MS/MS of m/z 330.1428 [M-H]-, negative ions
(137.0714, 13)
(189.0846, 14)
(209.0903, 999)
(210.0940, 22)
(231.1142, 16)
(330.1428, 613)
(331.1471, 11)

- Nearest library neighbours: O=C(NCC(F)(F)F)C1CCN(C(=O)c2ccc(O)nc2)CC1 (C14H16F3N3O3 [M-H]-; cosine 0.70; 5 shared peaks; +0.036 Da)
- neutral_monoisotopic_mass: 331.1508
- Candidate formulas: C15H20F3N3O2 (-2.1 ppm), C10H26N3O7P (-2.3 ppm), C16H24F2NO2P (-3.6 ppm), C13H19F6N3 (+5.3 ppm), C8H23ClFN9S (+9.4 ppm); 42 CHNOPSFCl formulas within 10 ppm
- Proposed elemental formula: C15H20F3N3O2
- Fragmentation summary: 209.0903 C8H12F3N2O-
- What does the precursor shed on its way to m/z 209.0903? C7H7NO
- What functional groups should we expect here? amide; tertiary amine; pyridine; piperidine; trifluoromethyl
- Compound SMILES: Cc1ccc(O)c(CN2CCCC(C(=O)NCC(F)(F)F)C2)n1
- Instrument: Bruker timsTOF Pro 2
- Collision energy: 20 eV
- Collision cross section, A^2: 182.3
